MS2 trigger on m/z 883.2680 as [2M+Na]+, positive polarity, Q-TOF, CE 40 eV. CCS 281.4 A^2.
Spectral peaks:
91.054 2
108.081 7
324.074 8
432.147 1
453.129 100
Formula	C22H18N6O4
Smiles	O=C(Cn1c(-c2ncccn2)noc1=O)Nc1ccccc1C(=O)NCc1ccccc1
Name	N-benzyl-2-{2-[5-oxo-3-(pyrimidin-2-yl)-4,5-dihydro-1,2,4-oxadiazol-4-yl]acetamido}benzamide
